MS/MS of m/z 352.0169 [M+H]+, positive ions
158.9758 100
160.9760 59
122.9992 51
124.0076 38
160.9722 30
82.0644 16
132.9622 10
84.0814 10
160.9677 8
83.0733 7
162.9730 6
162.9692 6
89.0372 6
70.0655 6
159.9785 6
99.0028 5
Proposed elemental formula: C13H15Cl2NO4S
Write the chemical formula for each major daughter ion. 158.9758 C7H5Cl2+; 122.9992 C7H4Cl+; 89.0372 C7H5+; 84.0814 C5H10N+; 83.0733 C5H9N+; 82.0644 C5H8N+; 70.0655 C4H8N+
Tentative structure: Cc1cc(Cl)c(Cl)cc1S(=O)(=O)N1CCC(C(=O)O)CC1
Give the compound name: 1-(4,5-dichloro-2-methylbenzenesulfonyl)piperidine-4-carboxylic acid
MS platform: Bruker timsTOF Pro 2
Which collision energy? 60 eV
Collision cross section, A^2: 170.4
